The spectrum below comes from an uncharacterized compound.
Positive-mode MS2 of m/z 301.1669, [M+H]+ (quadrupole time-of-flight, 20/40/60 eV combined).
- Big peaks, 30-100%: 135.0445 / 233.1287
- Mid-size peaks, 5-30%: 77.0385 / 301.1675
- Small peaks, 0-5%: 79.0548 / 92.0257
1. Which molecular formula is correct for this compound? C16H20N4O2
2. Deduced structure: COc1ccccc1C(=O)N1CCN(C)C(c2ncc[nH]2)C1
